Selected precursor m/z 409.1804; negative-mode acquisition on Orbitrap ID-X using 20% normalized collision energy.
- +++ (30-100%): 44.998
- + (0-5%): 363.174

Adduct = [M+HCOO]-
Neutral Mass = 364.1821
Candidate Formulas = C19H28N2O3S (+0.4 ppm), C9H24ClF3N10 (-1.1 ppm), C18H30ClFO4 (+1.5 ppm); 29 CHNOPSFCl formulas within 5 ppm
Formula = C19H28N2O3S
Fragments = 363.174 C19H27N2O3S-
Neutral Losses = CH2O2 (formic acid from the adduct) to 363.174
Smiles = C1CCN(S(C)(=O)=O)C1CNC(=O)C1CCC(c2ccccc2)CC1
